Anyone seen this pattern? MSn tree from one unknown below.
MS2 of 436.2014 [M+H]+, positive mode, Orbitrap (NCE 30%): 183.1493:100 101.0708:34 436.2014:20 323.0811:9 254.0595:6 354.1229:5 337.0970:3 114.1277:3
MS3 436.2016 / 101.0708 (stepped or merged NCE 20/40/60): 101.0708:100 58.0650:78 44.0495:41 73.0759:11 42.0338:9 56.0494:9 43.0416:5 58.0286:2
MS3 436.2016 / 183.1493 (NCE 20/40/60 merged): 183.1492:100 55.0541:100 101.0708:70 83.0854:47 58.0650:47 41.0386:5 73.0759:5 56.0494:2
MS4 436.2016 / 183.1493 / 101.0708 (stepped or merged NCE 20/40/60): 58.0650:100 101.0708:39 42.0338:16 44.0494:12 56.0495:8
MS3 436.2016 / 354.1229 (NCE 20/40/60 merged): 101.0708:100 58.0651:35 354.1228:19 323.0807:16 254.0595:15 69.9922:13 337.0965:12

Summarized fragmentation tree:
C20H30N5O4S+, minus C16H21N3O3S gives C4H9N2O+
C20H30N5O4S+, minus C10H11N3O3S gives C10H19N2O+, minus C6H10 gives C4H9N2O+
C20H30N5O4S+, minus C6H10 gives C14H20N5O4S+
{"formula": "C20H29N5O4S", "smiles": "CN(CCNC(=O)c1nnc(-c2ccc(S(=O)(=O)N(C)C)cc2)o1)C1CCCCC1", "name": "N-{2-[CYCLOHEXYL(METHYL)AMINO]ETHYL}-5-[4-(DIMETHYLSULFAMOYL)PHENYL]-1,3,4-OXADIAZOLE-2-CARBOXAMIDE"}
